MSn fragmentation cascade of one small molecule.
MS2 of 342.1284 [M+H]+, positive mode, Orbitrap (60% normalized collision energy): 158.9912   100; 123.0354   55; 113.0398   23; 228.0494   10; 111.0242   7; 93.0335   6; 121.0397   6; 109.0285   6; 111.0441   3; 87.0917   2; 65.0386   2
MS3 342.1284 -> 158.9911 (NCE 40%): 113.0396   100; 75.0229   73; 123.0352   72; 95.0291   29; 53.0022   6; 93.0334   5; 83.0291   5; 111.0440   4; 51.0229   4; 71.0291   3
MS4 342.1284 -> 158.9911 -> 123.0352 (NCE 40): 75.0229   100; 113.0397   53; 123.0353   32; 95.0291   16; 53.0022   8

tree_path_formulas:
C15H21FN3O3S+ -(C9H17N3O)-> C6H4FO2S+
Give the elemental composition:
C15H20FN3O3S
What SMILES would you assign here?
O=C(C1CCCN1S(=O)(=O)c1ccccc1F)N1CCNCC1
